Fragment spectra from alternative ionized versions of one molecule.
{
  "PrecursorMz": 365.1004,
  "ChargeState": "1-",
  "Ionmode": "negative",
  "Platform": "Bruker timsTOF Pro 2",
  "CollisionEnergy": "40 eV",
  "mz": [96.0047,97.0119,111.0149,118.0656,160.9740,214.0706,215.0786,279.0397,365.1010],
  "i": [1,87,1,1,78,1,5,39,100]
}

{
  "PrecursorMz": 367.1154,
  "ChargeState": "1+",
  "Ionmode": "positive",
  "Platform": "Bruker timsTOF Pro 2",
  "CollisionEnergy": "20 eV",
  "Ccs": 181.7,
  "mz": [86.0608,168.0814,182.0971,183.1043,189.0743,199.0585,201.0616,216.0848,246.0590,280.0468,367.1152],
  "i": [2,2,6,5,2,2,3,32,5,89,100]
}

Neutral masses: 366.1077 from 365.1004 as [M-H]-, 366.1081 from 367.1154 as [M+H]+.
{"formula": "C17H22N2O3S2", "fragments": "from the [M+H]+ precursor, 280.0468 C13H14NO2S2+", "smiles": "Cc1ccc(S(=O)(=O)Nc2cc(CN3CCOCC3)ccc2C)s1"}
